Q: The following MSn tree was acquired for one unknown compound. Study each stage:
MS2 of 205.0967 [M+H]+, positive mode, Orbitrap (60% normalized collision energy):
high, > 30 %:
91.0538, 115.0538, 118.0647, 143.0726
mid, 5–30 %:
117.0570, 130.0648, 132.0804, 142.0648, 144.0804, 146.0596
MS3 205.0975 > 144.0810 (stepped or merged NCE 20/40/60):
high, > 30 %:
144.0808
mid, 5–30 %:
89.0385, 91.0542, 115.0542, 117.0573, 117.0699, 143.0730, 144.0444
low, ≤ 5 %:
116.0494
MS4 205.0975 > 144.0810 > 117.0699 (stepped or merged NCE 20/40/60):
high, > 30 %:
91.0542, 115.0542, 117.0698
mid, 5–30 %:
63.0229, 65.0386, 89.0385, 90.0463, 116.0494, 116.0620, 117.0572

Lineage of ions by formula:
C11H13N2O2+ -(CH3NO2)-> C10H10N+ -(CHN)-> C9H9+
Formula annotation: C11H12N2O2
Identify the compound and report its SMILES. NC(Cc1c[nH]c2ccccc12)C(=O)O
What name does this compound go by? D-Tryptophan
